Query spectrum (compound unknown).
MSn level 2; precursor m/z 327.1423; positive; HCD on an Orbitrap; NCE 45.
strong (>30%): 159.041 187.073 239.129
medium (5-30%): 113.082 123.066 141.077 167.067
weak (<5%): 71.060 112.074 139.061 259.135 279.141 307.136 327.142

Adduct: [M+H]+
Precursor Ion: C15H18F3N4O+
Formula: C15H17F3N4O
Rdbe: 8
Smiles: Cc1nc(NC(=O)C(C)(C)c2cccc(C(F)(F)F)c2)nn1C
Name: N-(1,5-dimethyl-1H-1,2,4-triazol-3-yl)-2-methyl-2-[3-(trifluoromethyl)phenyl]propanamide
